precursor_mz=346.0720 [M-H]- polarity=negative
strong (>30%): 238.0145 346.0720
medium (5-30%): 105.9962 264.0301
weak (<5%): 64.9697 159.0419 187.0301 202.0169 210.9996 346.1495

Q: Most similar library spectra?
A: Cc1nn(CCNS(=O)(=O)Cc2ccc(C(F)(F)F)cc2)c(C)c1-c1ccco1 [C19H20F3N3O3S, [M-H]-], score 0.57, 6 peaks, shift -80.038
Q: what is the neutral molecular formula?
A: C15H16F3NO3S
Q: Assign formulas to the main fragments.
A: 264.0301 C13H8F2NOS-; 105.9962 C2H4NO2S-; 64.9697 HO2S-
Q: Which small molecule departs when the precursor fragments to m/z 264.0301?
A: C2H7FO2
Q: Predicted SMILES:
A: CC(Cc1ccco1)NS(=O)(=O)Cc1ccc(C(F)(F)F)cc1
Q: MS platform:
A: Orbitrap ID-X
Q: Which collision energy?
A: 20% (normalized)
